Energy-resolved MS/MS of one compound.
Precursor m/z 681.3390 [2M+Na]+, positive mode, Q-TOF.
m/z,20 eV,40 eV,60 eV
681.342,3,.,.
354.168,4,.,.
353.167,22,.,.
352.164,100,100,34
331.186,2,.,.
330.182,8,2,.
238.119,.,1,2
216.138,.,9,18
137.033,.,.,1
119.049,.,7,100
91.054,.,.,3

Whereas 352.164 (C18H23N3NaO3+) is the most intense fragment under gentle conditions, 119.049 (C8H7O+) prevails under harsh ones.
Molecular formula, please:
C18H23N3O3
Structure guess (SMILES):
COCc1nc(C2CCCCCN2C(=O)c2cccc(C)c2)no1
